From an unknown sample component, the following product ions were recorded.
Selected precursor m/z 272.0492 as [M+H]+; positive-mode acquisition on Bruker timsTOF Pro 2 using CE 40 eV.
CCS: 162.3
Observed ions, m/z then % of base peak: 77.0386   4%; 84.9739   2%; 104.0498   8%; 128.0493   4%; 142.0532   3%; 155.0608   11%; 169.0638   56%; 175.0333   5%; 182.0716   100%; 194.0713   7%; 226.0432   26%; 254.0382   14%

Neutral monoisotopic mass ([M+H]+): 272.0492 - 1.0073 = 271.0419 Da
Filtering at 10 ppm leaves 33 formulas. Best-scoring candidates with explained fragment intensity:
C13H9N3O2S +1.4 ppm, 100%
C10H10FN3O3S -2.8 ppm, 100%
C11H14NO3PS -4.7 ppm, 100%
C6H12ClFN5O2P +6.7 ppm, 100%
C15H10ClNO2 +7.1 ppm, 95%
Result: C13H9N3O2S (+1.4 ppm, RDBE 11). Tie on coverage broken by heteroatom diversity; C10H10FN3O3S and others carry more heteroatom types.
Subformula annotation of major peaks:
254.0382 C13H8N3OS+, loss of water (H2O)
226.0432 C12H8N3S+, loss of formic acid (or H2O + CO) (CH2O2)
128.0493 C9H6N+, loss of C4H4N2O2S
77.0386 C6H5+, loss of C7H5N3O2S; phenyl
Match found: C13H9N3O2S / O=C(O)c1csc(-c2cnn(-c3ccccc3)c2)n1
